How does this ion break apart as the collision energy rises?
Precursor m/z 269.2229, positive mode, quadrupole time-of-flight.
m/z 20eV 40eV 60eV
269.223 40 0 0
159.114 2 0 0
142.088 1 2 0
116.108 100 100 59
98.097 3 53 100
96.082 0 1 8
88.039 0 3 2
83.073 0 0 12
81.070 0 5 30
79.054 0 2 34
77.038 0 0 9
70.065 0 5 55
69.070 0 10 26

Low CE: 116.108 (C6H14NO+) most intense. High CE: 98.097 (C6H12N+) most intense.
How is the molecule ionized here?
[M+H]+
Based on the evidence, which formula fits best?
C15H28N2O2
Name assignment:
N-cyclooctyl-3-(hydroxymethyl)piperidine-1-carboxamide
Propose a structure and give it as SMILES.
O=C(NC1CCCCCCC1)N1CCCC(CO)C1
